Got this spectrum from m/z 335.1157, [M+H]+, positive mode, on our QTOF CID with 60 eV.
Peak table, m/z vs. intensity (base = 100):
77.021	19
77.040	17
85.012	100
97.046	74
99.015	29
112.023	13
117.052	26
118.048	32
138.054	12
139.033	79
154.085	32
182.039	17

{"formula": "C13H17F3N4OS", "groups": "urea, piperidine, trifluoromethyl", "smiles": "O=C(NCc1nnc(C2CC2)s1)N1CCC(C(F)(F)F)CC1"}
